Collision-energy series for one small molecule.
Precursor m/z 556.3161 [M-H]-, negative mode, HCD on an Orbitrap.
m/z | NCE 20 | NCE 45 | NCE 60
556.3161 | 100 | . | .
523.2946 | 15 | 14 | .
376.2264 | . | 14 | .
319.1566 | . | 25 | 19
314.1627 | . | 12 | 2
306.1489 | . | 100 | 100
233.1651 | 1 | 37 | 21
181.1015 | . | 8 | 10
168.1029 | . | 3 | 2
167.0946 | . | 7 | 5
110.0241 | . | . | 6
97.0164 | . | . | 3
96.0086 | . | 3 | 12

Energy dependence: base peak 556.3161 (C34H42N3O4-) at low CE -> 306.1489 (C20H20NO2-) at high CE.
1. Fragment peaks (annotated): 523.2946 C34H39N2O3-; 376.2264 C25H30NO2-; 314.1627 C18H22N2O3-; 306.1489 C20H20NO2-; 233.1651 C14H21N2O-; 181.1015 C14H13-; 96.0086 C4H2NO2-
2. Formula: C34H43N3O4
3. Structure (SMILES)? Cc1cc(CCCC(CC(=O)NO)C(=O)NC(C(=O)NC(C)c2ccccc2)C(C)(C)C)ccc1-c1ccccc1
